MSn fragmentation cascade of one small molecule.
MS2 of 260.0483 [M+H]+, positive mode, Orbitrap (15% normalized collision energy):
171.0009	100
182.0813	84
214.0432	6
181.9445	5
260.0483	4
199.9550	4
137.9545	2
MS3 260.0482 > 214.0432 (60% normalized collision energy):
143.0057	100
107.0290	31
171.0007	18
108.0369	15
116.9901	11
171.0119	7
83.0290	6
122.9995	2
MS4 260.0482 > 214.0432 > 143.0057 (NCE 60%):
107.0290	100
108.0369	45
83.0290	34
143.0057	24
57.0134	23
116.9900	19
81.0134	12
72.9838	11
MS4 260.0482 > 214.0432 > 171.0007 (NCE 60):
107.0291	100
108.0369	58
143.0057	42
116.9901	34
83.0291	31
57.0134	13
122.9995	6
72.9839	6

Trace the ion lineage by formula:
C11H12ClFNO3+ -(CH2O2)-> C10H10ClFNO+ -(C3H5NO)-> C7H5ClF+
C11H12ClFNO3+ -(CH2O2)-> C10H10ClFNO+ -(C2H5N)-> C8H5ClFO+
Q: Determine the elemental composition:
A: C11H11ClFNO3
Q: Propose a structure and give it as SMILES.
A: Fc1cc(Cl)c(C(=O)NC(C)C(=O)O)cc1C
